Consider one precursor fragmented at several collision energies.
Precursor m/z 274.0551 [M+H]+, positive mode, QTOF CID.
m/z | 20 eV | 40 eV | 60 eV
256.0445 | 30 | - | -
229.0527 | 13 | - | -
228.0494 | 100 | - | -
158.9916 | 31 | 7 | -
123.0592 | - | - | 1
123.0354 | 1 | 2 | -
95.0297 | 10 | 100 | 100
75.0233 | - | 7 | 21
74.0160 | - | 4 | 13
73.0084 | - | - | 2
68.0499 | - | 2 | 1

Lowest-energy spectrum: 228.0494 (C10H11FNO2S+) on top. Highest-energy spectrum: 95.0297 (C6H4F+) on top.
fragments: 256.0445 C11H11FNO3S+, 228.0494 C10H11FNO2S+, 158.9916 C6H4FO2S+, 95.0297 C6H4F+, 75.0233 C6H3+
formula: C11H12FNO4S
smiles: O=C(O)C1CCN(S(=O)(=O)c2cccc(F)c2)C1
